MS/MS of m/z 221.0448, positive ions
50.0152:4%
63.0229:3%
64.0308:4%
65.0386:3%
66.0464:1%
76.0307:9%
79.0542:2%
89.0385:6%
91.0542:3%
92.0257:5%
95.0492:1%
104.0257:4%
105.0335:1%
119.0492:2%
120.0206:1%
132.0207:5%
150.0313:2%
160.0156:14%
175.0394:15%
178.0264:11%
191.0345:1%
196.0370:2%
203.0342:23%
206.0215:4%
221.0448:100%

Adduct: [M+H-H2O]+
Candidate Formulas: C11H10O6 (+1.5 ppm), C9H12F2O3S (+2.4 ppm), C8H11FO7 (-3.3 ppm); 9 CHNOPSFCl formulas within 5 ppm
Formula: C11H10O6
Class: Benzoic acids and derivatives
Smiles: OC(=O)c1c(OC)cc2c(c1O)C(=O)OCC2
Instrument: Orbitrap ID-X, MSn scans merged into one pseudo-MS2
Collision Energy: NCE 20/40/45/60 merged
